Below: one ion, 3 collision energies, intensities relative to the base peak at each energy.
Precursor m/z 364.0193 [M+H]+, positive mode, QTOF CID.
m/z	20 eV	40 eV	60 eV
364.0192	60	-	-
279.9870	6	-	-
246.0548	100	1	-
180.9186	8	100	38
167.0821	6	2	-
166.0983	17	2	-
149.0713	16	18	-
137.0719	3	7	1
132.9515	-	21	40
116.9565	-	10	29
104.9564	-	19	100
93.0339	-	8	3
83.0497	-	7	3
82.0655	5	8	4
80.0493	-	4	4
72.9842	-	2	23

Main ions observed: 246.0548 C8H12N3O4S+, 180.9186 C4H2ClO2S2+, 166.0983 C8H12N3O+, 149.0713 C8H9N2O+, 116.9565 C4H2ClS+
Which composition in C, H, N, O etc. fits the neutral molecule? C12H14ClN3O4S2
What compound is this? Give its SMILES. Cc1noc(C2CCC(CNS(=O)(=O)c3ccc(Cl)s3)O2)n1
